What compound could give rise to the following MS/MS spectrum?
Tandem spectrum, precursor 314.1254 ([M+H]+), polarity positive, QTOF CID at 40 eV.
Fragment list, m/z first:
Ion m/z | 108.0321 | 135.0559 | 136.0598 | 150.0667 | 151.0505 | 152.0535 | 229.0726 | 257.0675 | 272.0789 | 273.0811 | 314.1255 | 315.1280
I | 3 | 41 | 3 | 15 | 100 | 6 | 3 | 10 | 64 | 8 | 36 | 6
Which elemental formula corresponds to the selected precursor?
C15H16N5O3+
Which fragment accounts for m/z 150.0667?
C7H8N3O+
Which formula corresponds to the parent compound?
C15H15N5O3
Canonical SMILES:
C(CC)n1nc(-c2nc(-c3ccc(=O)n(C)c3)no2)ccc1=O
What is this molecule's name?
6-[3-(1-methyl-6-oxo-1,6-dihydropyridin-3-yl)-1,2,4-oxadiazol-5-yl]-2-propyl-2,3-dihydropyridazin-3-one
